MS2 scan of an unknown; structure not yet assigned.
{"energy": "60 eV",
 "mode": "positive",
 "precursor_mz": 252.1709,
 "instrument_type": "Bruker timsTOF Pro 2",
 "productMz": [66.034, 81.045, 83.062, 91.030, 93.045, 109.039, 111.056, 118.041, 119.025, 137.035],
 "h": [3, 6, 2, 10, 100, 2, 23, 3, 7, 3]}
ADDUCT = [M+H]+
FORMULA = C13H21N3O2
SMILES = CC(C)Oc1ncccc1NC(=O)NC(C)(C)C
